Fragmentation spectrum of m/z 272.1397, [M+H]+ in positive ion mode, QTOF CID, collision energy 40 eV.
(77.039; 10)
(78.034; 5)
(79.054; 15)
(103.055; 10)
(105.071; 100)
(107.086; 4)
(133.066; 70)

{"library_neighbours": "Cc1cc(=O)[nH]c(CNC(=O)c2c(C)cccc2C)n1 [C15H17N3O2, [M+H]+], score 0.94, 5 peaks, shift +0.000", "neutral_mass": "271.1321", "candidate_formulas": "C8H17N9S (-1.3 ppm), C15H17N3O2 (+1.3 ppm), C12H21ClF3N (+3.5 ppm), C13H22NO3P (-4.8 ppm), C8H22FN5S2 (+8.7 ppm); 19 CHNOPSFCl formulas within 10 ppm", "formula": "C15H17N3O2", "diagnostic_ions": "77.039 = phenyl", "smiles": "Cc1cc(C)cc(C(=O)NC(c2ncon2)C2CC2)c1"}
